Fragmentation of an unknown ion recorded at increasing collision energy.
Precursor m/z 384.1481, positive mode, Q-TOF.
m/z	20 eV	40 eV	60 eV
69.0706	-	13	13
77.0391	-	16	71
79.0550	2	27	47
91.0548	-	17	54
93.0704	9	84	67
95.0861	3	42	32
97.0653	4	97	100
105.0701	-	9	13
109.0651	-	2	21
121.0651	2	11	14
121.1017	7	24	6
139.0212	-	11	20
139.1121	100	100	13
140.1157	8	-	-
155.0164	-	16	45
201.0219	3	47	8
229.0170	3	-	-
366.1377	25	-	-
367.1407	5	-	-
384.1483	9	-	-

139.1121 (C9H15O+) is most intense at low collision energy but is overtaken by 97.0653 (C6H9O+) at high collision energy.
ADDUCT: [M+H]+
FORMULA: C18H25NO6S
SMILES: COc1ccc(S(=O)(=O)NC2C3CCCOC3C2(C)C)c(CC(=O)O)c1
